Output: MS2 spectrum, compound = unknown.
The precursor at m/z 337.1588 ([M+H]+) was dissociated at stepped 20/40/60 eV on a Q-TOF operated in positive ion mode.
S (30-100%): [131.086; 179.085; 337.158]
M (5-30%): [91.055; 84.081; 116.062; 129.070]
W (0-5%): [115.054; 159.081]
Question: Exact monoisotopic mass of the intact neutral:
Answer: 336.1508
Question: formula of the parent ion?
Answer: C17H25N2O3S+
Question: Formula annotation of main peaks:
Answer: 131.086 C10H11+; 91.055 C7H7+; 84.081 C5H10N+
Question: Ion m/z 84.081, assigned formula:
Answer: C5H10N+
Question: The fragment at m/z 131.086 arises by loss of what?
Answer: C7H14N2O3S
Question: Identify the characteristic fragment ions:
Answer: 91.055 = benzyl/tropylium, 84.081 = tetrahydropyridinium (piperidine type)
Question: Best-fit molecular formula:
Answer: C17H24N2O3S
Question: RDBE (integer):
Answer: 7
Question: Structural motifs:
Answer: amide; sulfonamide; benzene ring; piperidine
Question: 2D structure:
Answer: CS(=O)(=O)NC1CCN(C(=O)C2CCc3ccccc3C2)CC1
